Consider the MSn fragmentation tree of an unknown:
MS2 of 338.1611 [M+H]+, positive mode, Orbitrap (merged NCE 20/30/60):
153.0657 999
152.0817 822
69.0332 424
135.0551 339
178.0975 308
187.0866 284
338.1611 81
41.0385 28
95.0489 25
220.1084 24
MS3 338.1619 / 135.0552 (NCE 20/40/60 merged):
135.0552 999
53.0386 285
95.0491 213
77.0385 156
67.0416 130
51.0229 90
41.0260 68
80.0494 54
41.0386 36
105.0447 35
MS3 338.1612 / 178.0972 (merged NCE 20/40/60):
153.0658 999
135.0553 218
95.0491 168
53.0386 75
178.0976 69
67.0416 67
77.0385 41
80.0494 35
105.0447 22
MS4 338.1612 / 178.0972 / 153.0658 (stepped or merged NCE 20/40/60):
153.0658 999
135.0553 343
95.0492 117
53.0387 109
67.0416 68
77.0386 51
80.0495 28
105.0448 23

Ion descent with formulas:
C18H20N5O2+, minus C11H13N3O gives C7H7N2O+
C18H20N5O2+, minus C9H8N2O gives C9H12N3O+
Formula: C18H19N5O2
Smiles: CC(Cc1nc(-c2ccccc2)no1)NC(=O)c1n[nH]c2c1CCC2
